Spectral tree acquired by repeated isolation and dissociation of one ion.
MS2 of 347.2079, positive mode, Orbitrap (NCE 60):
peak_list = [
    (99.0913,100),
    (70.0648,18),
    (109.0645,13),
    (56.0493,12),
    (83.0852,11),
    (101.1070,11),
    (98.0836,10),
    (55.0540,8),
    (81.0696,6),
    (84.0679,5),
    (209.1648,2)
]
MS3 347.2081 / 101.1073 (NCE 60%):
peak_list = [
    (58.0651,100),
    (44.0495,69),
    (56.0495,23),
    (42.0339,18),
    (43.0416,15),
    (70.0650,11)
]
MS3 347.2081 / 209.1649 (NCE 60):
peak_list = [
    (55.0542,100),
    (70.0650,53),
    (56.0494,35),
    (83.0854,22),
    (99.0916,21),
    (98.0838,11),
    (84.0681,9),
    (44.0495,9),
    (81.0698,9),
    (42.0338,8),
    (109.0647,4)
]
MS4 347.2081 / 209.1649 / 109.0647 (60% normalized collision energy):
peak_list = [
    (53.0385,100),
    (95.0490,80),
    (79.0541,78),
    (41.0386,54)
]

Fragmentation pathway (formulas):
C18H27N4O3+, minus C13H14N2O3 gives C5H13N2+
C18H27N4O3+, minus C6H6N2O2 gives C12H21N2O+, minus C5H12N2 gives C7H9O+
1. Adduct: [M+H]+
2. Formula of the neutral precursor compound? C18H26N4O3
3. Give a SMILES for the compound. O=C(O)C(C(=O)N1CCN(CCc2cnccn2)CC1)C1CCCC1
